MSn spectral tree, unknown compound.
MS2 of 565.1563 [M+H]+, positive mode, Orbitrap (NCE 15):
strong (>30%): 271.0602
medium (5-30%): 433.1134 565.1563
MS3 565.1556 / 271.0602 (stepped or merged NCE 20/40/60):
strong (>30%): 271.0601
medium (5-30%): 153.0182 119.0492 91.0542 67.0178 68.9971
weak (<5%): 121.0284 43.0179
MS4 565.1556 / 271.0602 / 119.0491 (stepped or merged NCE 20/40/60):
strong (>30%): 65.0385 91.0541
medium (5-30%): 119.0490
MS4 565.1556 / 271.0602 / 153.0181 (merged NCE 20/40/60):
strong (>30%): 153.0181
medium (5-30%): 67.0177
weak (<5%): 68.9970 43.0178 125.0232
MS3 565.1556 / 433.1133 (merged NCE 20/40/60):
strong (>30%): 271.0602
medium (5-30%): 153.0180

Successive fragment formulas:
C26H29O14+, minus C11H18O9 gives C15H11O5+, minus C7H4O4 gives C8H7O+
C26H29O14+, minus C11H18O9 gives C15H11O5+, minus C8H6O gives C7H5O4+
C26H29O14+, minus C5H8O4 gives C21H21O10+
formula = C26H28O14
class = Phenylpropanoids and polyketides > Flavonoids > Flavonoid glycosides
np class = Shikimates and Phenylpropanoids / Flavonoids
smiles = O=c1cc(-c2ccc(O)cc2)oc2cc(OC3OC(CO)C(O)C(O)C3OC3OCC(O)(CO)C3O)cc(O)c12
name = apiin
reported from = Petroselinum crispum, Linum salsoloides, Limonium axillare and others
